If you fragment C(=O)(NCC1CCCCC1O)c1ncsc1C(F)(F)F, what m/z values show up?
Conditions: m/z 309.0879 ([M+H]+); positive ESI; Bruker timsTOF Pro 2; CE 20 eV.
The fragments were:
95.0859 [48] <C7H11+> | 176.9926 [7] <C5H3F2N2OS+> | 179.9728 [9] <C5HF3NOS+> | 196.9997 [92] <C5H4F3N2OS+> | 198.9949 [7] | 208.9996 [38] <C6H4F3N2OS+> | 210.9957 [3] | 291.0778 [100] <C12H14F3N2OS+> | 309.0879 [9] <C12H16F3N2O2S+>
CCS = 162.5
